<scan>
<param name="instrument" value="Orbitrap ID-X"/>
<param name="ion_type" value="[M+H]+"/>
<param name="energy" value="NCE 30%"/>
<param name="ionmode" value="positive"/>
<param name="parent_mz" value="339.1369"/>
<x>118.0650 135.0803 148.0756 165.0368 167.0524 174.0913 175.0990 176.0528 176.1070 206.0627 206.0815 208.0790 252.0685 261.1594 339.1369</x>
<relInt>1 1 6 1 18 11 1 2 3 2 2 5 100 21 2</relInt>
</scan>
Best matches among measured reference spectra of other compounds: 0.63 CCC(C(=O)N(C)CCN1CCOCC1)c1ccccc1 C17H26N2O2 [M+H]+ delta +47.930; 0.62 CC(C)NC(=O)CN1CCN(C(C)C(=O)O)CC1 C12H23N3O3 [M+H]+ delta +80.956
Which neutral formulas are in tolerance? C15H24ClFO5 (0.0 ppm), C16H22N2O4S (-1.2 ppm), C11H22F4N2O3S (+2.7 ppm), C18H23ClO4 (+3.4 ppm), C7H21F3N8S2 (+4.0 ppm); 35 CHNOPSFCl formulas within 5 ppm
What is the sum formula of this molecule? C16H22N2O4S
Which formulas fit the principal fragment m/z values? 261.1594 C15H21N2O2+, 252.0685 C12H14NO3S+, 174.0913 C11H12NO+, 167.0524 C9H11OS+, 148.0756 C9H10NO+
Can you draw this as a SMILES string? COc1ccc(C2NC(C(=O)O)CS2)cc1CN1CCOCC1
